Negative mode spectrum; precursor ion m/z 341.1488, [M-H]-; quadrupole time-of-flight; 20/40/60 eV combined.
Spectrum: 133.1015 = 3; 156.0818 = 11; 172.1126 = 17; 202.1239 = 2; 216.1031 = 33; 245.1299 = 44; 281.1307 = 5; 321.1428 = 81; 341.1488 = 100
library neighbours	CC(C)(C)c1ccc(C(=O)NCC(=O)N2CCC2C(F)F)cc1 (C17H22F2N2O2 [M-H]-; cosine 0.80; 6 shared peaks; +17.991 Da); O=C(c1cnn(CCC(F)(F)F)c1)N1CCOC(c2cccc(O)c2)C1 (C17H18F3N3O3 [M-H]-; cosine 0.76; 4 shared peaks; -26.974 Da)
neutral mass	342.1555
candidate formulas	C12H19FN8O3 (-1.0 ppm), C17H21F3N2O2 (+1.6 ppm), C13H23N6O3P (-2.5 ppm), C22H24ClF (+3.0 ppm), C15H32ClO2PS (+3.4 ppm); 55 CHNOPSFCl formulas within 10 ppm
formula	C17H21F3N2O2
fragments	321.1428 C17H19F2N2O2-, 245.1299 C14H17N2O2-, 216.1031 C13H14NO2-, 172.1126 C12H14N-, 156.0818 C11H10N-
neutral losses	FH (hydrogen fluoride) to 321.1428
rdbe	7
groups	amide, benzene ring, trifluoromethyl
smiles	C(F)(F)(F)C1CN(C(=O)CNC(=O)c2ccc(C(C)(C)C)cc2)C1
